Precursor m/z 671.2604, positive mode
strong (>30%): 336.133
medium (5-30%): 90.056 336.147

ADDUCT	[2M+H]+
FORMULA	C16H18FN3O4
FRAGMENTS	90.056 C3H8NO2+
GROUPS	carboxylic acid; amide; benzene ring; indole; aryl fluoride
SMILES	C(C)(=O)NC(Cc1c[nH]c2cc(F)ccc12)C(=O)NCCC(=O)O
NAME	3-[2-acetamido-3-(6-fluoro-1H-indol-3-yl)propanamido]propanoic acid
INSTRUMENT	Bruker timsTOF Pro 2
COLLISION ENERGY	20 eV
